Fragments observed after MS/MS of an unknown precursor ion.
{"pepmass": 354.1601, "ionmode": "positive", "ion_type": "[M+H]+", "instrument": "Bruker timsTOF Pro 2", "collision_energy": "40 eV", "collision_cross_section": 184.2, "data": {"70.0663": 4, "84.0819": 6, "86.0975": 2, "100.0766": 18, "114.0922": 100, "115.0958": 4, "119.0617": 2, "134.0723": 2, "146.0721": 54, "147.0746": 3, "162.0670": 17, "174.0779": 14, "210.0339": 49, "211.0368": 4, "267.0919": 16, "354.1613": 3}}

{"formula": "C15H23N5O3S", "smiles": "Cc1nn(C)c2ncc(S(=O)(=O)N(C)CCN3CCOCC3)cc12"}
